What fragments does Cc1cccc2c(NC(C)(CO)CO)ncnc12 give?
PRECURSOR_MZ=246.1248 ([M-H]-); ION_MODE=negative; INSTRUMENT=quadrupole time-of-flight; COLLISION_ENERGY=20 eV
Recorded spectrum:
157.0767 (10), 158.0725 (21, C9H8N3-), 159.0557 (5), 198.1038 (50, C12H12N3-), 214.0986 (15, C12H12N3O-), 216.1142 (2, C12H14N3O-), 246.1256 (100, C13H16N3O2-)
CCS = 156.9
